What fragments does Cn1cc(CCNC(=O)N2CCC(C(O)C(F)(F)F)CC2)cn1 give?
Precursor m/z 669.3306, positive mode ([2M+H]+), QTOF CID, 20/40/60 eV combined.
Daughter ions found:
152.0827:3 153.0838:3 184.0944:43 335.1686:100
Ion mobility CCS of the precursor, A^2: 226.2
